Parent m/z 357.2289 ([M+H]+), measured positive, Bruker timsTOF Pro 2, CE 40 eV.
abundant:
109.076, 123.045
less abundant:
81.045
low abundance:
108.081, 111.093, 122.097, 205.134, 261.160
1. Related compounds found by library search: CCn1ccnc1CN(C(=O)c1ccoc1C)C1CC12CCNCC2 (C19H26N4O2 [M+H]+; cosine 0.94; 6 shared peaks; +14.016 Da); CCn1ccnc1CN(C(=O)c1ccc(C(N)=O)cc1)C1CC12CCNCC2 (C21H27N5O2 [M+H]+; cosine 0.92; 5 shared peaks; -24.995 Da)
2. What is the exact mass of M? 356.2212
3. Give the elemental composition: C20H28N4O2
4. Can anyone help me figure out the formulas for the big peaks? 123.045 C7H7O2+; 122.097 C8H12N+; 109.076 C6H9N2+; 81.045 C4H5N2+
5. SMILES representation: CCn1ccnc1CN(C(=O)c1oc(C)cc1C)C1CC12CCNCC2
